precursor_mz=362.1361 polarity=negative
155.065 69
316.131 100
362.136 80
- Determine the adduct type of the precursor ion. [M+HCOO]-
- Which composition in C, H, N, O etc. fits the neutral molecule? C14H21F2N3OS
- Fragment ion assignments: 316.131 C14H20F2N3OS-; 155.065 C7H11N2S-
- Hydrogen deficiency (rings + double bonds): 5
- Resolved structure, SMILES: CCc1nc(C(C)NC(=O)NC2CCC(F)(F)CC2)cs1
- So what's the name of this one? 1-(4,4-difluorocyclohexyl)-3-[1-(2-ethyl-1,3-thiazol-4-yl)ethyl]urea
- Which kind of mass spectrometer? Bruker timsTOF Pro 2
- CE: 20 eV
- Collision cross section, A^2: 188.8
